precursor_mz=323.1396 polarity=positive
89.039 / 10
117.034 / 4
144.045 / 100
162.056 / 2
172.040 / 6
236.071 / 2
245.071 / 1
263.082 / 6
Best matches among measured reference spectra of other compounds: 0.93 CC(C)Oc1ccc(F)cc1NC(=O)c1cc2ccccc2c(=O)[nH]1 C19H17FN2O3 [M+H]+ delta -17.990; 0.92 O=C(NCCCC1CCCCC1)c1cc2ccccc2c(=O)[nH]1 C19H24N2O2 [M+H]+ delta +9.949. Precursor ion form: [M+H]+. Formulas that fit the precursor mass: C19H18N2O3 (+1.8 ppm), C12H23FN4OS2 (+8.0 ppm), C16H22N2O3S (-8.7 ppm), C10H21F3N2O6 (-8.8 ppm), C17H17F3N2O (+9.4 ppm); 47 CHNOPSFCl formulas within 10 ppm. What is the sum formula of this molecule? C19H18N2O3. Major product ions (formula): 263.082 C16H11N2O2+, 144.045 C9H6NO+, 89.039 C7H5+. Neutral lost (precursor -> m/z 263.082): C3H8O. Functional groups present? amide; benzene ring; pyridine. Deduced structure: CCCOc1ccccc1NC(=O)c1cc2ccccc2c(=O)[nH]1. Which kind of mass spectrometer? Bruker timsTOF Pro 2. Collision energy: 40 eV. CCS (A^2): 176.8.
